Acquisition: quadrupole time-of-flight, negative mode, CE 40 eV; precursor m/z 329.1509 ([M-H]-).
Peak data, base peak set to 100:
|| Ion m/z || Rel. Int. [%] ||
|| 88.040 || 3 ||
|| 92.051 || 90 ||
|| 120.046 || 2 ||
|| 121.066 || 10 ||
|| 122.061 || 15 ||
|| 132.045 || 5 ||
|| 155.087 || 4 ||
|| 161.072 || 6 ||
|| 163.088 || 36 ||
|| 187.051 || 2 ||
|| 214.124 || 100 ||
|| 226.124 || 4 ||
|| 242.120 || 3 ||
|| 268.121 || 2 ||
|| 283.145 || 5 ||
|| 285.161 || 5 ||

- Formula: C18H22N2O4
- SMILES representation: CC(NC(=O)c1ccc(NC(=O)CC2=CCCCC2)cc1)C(=O)O
